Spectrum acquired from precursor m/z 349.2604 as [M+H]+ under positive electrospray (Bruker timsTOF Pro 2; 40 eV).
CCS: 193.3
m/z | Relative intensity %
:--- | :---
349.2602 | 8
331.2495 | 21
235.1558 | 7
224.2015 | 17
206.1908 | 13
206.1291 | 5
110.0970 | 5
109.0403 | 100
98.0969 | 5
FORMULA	C19H32N4O2
FRAGMENTS	331.2495 C19H31N4O+, 235.1558 C12H19N4O+, 224.2015 C14H26NO+, 206.1908 C14H24N+, 109.0403 C5H5N2O+
RDBE	6
GROUPS	amide, alcohol, tertiary amine, piperidine, pyrazole
SMILES	Cn1cc(C(=O)NCC2CCN(CC(O)CC3CCCC3)CC2)cn1
NAME	N-{[1-(3-cyclopentyl-2-hydroxypropyl)piperidin-4-yl]methyl}-1-methyl-1H-pyrazole-4-carboxamide
